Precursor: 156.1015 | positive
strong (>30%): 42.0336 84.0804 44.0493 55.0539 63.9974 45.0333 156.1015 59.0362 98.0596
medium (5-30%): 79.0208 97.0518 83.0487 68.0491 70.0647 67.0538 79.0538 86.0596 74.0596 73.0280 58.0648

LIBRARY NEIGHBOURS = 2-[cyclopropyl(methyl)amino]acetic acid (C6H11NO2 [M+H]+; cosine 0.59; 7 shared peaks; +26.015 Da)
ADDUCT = [M+H]+
FORMULA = C8H13NO2
FRAGMENTS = 84.0804 C5H10N+, 55.0539 C4H7+, 45.0333 C2H5O+, 44.0493 C2H6N+, 42.0336 C2H4N+
CLASS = Oxazinanes / Morpholines
NP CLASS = Alkaloids / Ornithine alkaloids
NAME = Scopine
SMILES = CN1C2CC(O)CC1C1OC12
INSTRUMENT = Orbitrap ID-X
COLLISION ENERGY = NCE 60%
